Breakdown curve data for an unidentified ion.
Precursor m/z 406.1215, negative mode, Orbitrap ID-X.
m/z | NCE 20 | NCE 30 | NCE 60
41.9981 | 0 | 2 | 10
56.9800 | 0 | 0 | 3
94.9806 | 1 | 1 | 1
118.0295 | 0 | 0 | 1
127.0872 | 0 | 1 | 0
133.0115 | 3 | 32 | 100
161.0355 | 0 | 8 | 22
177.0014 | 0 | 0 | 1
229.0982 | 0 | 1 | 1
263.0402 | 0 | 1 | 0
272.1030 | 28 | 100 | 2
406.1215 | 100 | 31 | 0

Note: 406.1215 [C22H20N3O3S-] is the top peak at low CE, replaced by 133.0115 [C8H5S-] once the energy is high.
ADDUCT: [M-H]-
FRAGMENTS: 272.1030 C14H14N3O3-; 161.0355 C8H5N2O2-; 133.0115 C8H5S-; 41.9981 CNO-
FORMULA: C22H21N3O3S
SMILES: O=C(Nc1ccccc1C(=O)NC1CCCCNC1=O)c1cc2ccccc2s1
NAME: ANA-12
